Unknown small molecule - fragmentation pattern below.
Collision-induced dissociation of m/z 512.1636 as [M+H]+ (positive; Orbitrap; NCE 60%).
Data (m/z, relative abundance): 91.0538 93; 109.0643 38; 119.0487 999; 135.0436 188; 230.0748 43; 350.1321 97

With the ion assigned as [M+H]+, the free molecule has mass 512.1636 - 1.0073 = 511.1563.
Taking C29H25N3O4S from the 199 candidates at 5 ppm (-0.5 ppm error, RDBE 19).
The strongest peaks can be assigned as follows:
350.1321 C20H20N3OS+, loss of C9H6O3
230.0748 C12H12N3S+, loss of C17H14O4
135.0436 C8H7O2+, loss of C21H19N3O2S; methylenedioxybenzyl or methoxybenzoyl
119.0487 C8H7O+, loss of C21H19N3O3S
109.0643 C7H9O+, loss of C22H17N3O3S
91.0538 C7H7+, loss of C22H19N3O4S; benzyl/tropylium
Product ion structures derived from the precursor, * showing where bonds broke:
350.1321 *Nc1nc(-c2ccc3c(c2)CCN3C(=O)c2ccccc2C)c(C)s1
230.0748 *Nc1nc(-c2ccc3c(c2)CCN3*)c(C)s1
135.0436 *Cc1ccc2c(c1)OCO2
119.0487 *C(=O)c1ccccc1C
Spectrum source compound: Cc1ccccc1C(=O)N1CCc2cc(-c3nc(NC(=O)Cc4ccc5c(c4)OCO5)sc3C)ccc21, C29H25N3O4S.
